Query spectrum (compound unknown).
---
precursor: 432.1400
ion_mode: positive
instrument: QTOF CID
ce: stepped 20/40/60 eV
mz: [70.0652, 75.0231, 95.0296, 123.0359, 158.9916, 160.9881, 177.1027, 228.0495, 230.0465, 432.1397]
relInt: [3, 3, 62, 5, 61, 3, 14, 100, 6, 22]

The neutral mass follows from [M+H]+ as 432.1400 - 1.0073 = 431.1327 Da.
Taking C21H22FN3O4S from the 208 candidates at 10 ppm (+2.8 ppm error, RDBE 12).
Given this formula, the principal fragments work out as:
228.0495 C10H11FNO2S+, loss of C11H12N2O2
177.1027 C10H13N2O+, loss of C11H10FNO3S
158.9916 C6H4FO2S+, loss of C15H19N3O2
95.0296 C6H4F+, loss of C15H19N3O4S
Substructures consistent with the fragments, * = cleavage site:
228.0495 *C1CCCN1S(=O)(=O)c1ccc(F)cc1
177.1027 *Nc1ccc(N2CCCC2=O)cc1
158.9916 *S(=O)(=O)c1ccc(F)cc1
95.0296 *c1ccc(F)cc1
Confirmed: O=C(Nc1ccc(N2CCCC2=O)cc1)C1CCCN1S(=O)(=O)c1ccc(F)cc1 (C21H22FN3O4S).
Isomers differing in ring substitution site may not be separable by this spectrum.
